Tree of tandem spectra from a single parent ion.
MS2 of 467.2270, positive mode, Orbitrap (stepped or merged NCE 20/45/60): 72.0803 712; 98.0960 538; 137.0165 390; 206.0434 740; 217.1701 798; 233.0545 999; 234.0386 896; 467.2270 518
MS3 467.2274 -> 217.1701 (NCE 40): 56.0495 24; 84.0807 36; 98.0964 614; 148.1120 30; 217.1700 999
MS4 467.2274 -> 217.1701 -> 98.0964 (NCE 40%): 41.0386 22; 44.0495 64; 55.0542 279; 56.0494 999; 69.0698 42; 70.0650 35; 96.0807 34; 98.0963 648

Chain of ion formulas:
C26H32FN4OS+ -(C12H11FN2OS)-> C14H21N2+ -(C8H9N)-> C6H12N+
1. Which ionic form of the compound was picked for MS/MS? [M+H]+
2. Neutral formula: C26H31FN4OS
3. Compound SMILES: C(CCCNC(=O)Cc1csc(Cc2ccc(F)cc2)n1)N1CCN(c2ccccc2)CC1
